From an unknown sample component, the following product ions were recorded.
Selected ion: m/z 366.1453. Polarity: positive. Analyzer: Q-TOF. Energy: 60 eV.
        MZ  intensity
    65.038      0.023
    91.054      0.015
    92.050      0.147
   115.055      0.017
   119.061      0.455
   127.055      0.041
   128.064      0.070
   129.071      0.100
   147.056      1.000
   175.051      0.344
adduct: [M+H]+
neutral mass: 365.1376
fragments: 175.051 C9H7N2O2+; 147.056 C8H7N2O+; 129.071 C10H9+; 128.064 C10H8+; 127.055 C10H7+; 119.061 C7H7N2+
formula: C20H19N3O4
groups: carboxylic acid, amide, benzene ring, pyrrolidine, imidazole
smiles: Cn1c(=O)[nH]c2ccc(C(=O)N3CC(C(=O)O)C(c4ccccc4)C3)cc21
